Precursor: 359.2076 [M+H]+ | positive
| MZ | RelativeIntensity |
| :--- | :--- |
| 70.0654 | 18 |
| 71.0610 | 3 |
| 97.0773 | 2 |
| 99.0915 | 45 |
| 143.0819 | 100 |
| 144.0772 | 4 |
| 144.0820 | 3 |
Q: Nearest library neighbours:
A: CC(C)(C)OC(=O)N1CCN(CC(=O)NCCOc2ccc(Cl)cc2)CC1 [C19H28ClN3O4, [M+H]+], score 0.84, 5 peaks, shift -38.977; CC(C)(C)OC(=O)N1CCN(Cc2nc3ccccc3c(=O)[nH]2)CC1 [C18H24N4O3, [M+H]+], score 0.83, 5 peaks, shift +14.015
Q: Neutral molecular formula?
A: C19H26N4O3
Q: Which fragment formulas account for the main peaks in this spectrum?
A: 143.0819 C6H11N2O2+; 99.0915 C5H11N2+; 71.0610 C3H7N2+; 70.0654 C4H8N+
Q: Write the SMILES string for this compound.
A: N1(C(=O)OC(C)(C)C)CCN(Cc2nnc(Cc3ccccc3)o2)CC1
Q: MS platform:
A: Bruker timsTOF Pro 2
Q: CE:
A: 40 eV
Q: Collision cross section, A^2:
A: 187.0
